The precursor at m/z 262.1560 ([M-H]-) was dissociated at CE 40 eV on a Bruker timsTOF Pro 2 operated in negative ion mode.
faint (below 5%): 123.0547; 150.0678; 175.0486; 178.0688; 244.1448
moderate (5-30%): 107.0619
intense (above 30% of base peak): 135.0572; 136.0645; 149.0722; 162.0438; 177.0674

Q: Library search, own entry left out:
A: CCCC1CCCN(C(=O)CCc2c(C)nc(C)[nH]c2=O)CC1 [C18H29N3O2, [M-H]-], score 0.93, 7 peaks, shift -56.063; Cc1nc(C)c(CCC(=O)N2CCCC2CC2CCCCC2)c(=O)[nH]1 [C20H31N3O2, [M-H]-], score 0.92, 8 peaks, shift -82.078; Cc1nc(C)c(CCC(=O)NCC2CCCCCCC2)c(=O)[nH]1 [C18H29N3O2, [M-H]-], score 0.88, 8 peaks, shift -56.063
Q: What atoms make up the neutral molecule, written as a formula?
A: C14H21N3O2
Q: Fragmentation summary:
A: 177.0674 C9H9N2O2-, 162.0438 C8H6N2O2-, 149.0722 C8H9N2O-, 136.0645 C7H8N2O-, 135.0572 C7H7N2O-
Q: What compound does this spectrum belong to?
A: N-(1-cyclopropylethyl)-3-(2,4-dimethyl-6-oxo-1,6-dihydropyrimidin-5-yl)propanamide
Q: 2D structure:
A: Cc1nc(C)c(CCC(=O)NC(C)C2CC2)c(=O)[nH]1
